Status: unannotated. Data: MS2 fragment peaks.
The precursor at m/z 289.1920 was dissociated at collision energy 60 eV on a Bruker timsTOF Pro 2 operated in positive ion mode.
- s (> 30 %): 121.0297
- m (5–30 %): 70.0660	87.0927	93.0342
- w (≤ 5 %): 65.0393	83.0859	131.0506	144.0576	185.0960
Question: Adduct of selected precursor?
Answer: [M+H]+
Question: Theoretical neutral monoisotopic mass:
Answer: 288.1838
Question: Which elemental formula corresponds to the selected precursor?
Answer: C17H25N2O2+
Question: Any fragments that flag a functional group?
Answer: 70.0660 = pyrrolinium (proline/pyrrolidine immonium)
Question: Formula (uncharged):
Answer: C17H24N2O2
Question: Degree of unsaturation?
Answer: 7
Question: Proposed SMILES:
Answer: NC1CCN(C(=O)c2ccccc2OC2CCCCC2)C1
